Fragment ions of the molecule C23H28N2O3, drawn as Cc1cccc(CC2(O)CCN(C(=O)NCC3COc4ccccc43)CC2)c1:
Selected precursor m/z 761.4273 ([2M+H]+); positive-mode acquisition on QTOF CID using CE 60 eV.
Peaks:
> 143.0864 99
> 157.1016 84
> 171.1166 246
> 186.1272 247
> 188.1436 479
> 214.1236 999
> 363.2064 528
CCS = 279.8
